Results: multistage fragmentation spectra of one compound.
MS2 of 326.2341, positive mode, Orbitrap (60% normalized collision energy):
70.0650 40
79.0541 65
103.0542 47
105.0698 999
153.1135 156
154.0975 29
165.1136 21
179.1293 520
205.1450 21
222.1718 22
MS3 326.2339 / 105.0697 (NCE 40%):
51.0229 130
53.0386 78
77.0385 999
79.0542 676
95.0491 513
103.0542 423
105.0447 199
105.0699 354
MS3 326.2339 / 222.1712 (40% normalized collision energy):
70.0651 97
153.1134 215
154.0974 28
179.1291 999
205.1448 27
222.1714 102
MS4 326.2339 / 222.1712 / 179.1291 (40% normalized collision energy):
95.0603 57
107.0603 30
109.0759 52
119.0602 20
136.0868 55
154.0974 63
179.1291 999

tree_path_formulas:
C19H28N5+, minus C11H19N5 gives C8H9+
C19H28N5+, minus C8H8 gives C11H20N5+, minus C2H5N gives C9H15N4+
Precursor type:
[M+H]+
Write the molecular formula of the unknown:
C19H27N5
What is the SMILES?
C1CN(c2nc(C)cc(N(C)C)n2)CCN1C(C)c1ccccc1
